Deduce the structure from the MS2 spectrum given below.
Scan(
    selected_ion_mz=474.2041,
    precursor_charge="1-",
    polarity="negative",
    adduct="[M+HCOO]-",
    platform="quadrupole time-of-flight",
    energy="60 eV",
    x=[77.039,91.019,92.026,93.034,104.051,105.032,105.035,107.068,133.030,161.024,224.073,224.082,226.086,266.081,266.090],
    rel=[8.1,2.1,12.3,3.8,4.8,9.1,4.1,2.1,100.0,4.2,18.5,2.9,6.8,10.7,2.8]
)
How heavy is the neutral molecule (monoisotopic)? 429.2052. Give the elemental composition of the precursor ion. C27H28N3O5-. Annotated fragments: 266.081 C16H12NO3-; 226.086 C14H12NO2-; 224.073 C14H10NO2-; 133.030 C8H5O2-; 77.039 C6H5-. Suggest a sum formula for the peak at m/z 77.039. C6H5-. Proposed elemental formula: C26H27N3O3. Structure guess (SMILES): O=C(NCc1ccccc1)c1cccc(OCC(=O)N2CCN(c3ccccc3)CC2)c1.
